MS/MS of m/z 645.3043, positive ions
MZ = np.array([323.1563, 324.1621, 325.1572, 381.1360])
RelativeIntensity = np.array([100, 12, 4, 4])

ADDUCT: [2M+H]+
FORMULA: C17H20F2N2O2
FRAGMENTS: 323.1563 C17H21F2N2O2+
INSTRUMENT: Bruker timsTOF Pro 2
COLLISION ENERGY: 20 eV
CCS: 241.6
